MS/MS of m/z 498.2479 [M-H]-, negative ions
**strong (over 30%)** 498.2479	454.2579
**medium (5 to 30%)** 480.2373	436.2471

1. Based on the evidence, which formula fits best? C28H37NO7
2. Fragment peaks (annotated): 480.2373 C28H34NO6-; 454.2579 C27H36NO5-; 436.2471 C27H34NO4-
3. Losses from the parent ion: H2O (water) to 480.2373, CO2 (carbon dioxide) to 454.2579
4. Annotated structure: CC(=CCCC(C)=CCc1c(O)cc2c(c1O)CN(C(CCC(=O)O)C(=O)O)C2=O)CCC=C(C)C
5. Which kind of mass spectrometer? Orbitrap ID-X
6. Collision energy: 20% (normalized)
